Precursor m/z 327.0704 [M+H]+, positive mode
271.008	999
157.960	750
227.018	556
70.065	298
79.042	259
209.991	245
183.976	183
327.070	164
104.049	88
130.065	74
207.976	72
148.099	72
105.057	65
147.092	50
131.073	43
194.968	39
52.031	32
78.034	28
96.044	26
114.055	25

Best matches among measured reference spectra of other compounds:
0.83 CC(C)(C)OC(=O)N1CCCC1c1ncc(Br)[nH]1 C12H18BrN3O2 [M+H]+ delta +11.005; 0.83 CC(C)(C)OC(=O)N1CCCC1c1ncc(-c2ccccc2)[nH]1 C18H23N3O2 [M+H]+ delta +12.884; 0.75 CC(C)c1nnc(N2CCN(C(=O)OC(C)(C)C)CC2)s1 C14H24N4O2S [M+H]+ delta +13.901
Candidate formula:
C14H19BrN2O2
MS2 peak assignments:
271.008 C10H12BrN2O2+, 227.018 C9H12BrN2+, 157.960 C5H5BrN+
What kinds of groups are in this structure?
carbamate, pyridine, pyrrolidine, aryl bromide
Inferred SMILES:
CC(C)(C)OC(=O)N1CCCC1c1cncc(Br)c1
MS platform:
Orbitrap ID-X, MSn scans merged into one pseudo-MS2
Collision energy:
NCE 20/30/40/60 merged
